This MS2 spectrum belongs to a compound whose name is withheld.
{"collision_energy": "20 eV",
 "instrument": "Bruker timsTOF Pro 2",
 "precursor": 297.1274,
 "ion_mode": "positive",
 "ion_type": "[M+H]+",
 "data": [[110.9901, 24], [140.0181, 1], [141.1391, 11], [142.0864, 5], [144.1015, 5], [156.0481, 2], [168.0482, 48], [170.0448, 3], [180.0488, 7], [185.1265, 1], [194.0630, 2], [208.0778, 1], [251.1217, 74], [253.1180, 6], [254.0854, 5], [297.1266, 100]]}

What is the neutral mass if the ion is [M+H]+? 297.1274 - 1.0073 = 296.1201 Da.
My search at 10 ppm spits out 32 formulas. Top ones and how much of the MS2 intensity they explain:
C11H21FN2O4S -1.6 ppm, 56%
C14H20N2O3S +2.2 ppm, 93%
C8H21N6O2PS +5.7 ppm, 95%
Equal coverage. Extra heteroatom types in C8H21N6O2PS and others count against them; C14H20N2O3S stands (+2.2 ppm, RDBE 6).
Main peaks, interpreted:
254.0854 C12H16NO3S+, loss of C2H5N
251.1217 C13H19N2OS+, loss of formic acid (or H2O + CO) (CH2O2)
180.0488 C9H10NOS+, loss of C5H11NO2
168.0482 C8H10NOS+, loss of C6H11NO2
142.0864 C7H12NO2+, loss of C7H9NOS
141.1391 C8H17N2+, loss of C6H4O3S
110.9901 C5H3OS+, loss of C9H18N2O2
Everything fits CCC(C(=O)O)N1CCCN(C(=O)c2ccsc2)CC1, a C14H20N2O3S molecule.
